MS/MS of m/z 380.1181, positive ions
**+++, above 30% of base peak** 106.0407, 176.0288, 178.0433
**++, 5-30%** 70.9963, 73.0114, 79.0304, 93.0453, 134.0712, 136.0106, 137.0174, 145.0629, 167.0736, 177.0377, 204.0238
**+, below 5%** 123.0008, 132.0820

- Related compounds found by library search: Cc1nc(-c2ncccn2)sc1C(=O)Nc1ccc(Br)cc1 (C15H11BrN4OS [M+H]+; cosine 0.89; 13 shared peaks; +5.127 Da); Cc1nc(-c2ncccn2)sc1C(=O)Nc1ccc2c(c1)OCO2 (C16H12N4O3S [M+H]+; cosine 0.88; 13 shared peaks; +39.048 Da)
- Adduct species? [M+H]+
- Possible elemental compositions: C19H17N5O2S (+1.4 ppm), C10H18ClN9O5 (-3.0 ppm), C13H25ClF3N3S2 (-5.9 ppm), C11H24F2N3O5PS (-9.0 ppm); 124 CHNOPSFCl formulas within 10 ppm
- Best-fit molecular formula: C19H17N5O2S
- What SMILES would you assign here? Cc1nc(-c2ncccn2)sc1C(=O)Nc1ccc2c(c1)CCCC(=O)N2
- Which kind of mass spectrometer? Bruker timsTOF Pro 2
- Energy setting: 60 eV
- CCS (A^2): 191.8
